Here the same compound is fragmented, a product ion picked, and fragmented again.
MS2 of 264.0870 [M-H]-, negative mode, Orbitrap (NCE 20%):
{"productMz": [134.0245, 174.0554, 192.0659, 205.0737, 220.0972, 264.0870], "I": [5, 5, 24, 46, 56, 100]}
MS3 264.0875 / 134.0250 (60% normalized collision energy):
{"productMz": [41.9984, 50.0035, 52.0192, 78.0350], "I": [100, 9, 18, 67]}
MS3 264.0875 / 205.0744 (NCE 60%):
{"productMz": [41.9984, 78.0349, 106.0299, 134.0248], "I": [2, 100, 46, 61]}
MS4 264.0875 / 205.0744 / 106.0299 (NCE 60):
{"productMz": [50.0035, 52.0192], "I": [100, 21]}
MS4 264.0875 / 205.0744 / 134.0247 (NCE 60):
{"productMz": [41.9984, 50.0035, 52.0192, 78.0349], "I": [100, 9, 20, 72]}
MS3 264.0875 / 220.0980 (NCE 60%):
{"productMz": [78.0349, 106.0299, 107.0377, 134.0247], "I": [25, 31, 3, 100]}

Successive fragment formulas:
C13H14NO5-, minus C6H10O3 gives C7H4NO2-
C13H14NO5-, minus C2H3O2 gives C11H11NO3-, minus C5H7O2 gives C6H4NO-
C13H14NO5-, minus C2H3O2 gives C11H11NO3-, minus C4H7O gives C7H4NO2-
C13H14NO5-, minus CO2 gives C12H14NO3-
- Which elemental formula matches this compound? C13H15NO5
- Structure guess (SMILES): COc1ccc(NC(=O)C2CCCO2)c(C(=O)O)c1
- Which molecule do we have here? 5-methoxy-2-[(2S)-oxolane-2-amido]benzoic acid
